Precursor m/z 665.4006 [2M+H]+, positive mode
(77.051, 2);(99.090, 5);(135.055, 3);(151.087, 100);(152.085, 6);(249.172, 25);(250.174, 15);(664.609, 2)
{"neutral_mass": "332.1961", "formula": "C16H24N6O2", "groups": "amide, tertiary amine, piperazine, pyrazole", "name": "1-methyl-2-(3-methyl-1,2,4-oxadiazol-5-yl)-4-[3-methyl-5-(propan-2-yl)-1H-pyrazole-4-carbonyl]piperazine", "smiles": "n1c(C)noc1C1CN(C(=O)c2c(C)n[nH]c2C(C)C)CCN1C", "instrument": "Bruker timsTOF Pro 2", "collision_energy": "60 eV", "ccs": "253.9"}
